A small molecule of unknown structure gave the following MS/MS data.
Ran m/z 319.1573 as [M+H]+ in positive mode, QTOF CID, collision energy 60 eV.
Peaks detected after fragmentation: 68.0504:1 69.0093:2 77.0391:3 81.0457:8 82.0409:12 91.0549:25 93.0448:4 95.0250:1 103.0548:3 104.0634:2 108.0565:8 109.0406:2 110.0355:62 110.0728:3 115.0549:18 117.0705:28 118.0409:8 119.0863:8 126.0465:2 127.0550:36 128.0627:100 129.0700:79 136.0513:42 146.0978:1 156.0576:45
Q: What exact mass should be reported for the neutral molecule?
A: 318.1492
Q: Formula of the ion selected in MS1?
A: C16H20FN4O2+
Q: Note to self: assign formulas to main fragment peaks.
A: 156.0576 C6H7FN3O+; 129.0700 C10H9+; 128.0627 C5H7FN3+; 93.0448 C5H5N2+
Q: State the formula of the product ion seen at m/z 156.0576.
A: C6H7FN3O+
Q: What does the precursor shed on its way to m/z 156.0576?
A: C10H13NO
Q: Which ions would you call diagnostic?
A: 77.0391 = phenyl
Q: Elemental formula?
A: C16H19FN4O2
Q: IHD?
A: 9
Q: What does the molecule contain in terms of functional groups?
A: alcohol; urea; benzene ring; pyrazole
Q: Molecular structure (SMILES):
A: O=C(Nc1ccn(CCF)n1)NC1c2ccccc2CCC1O
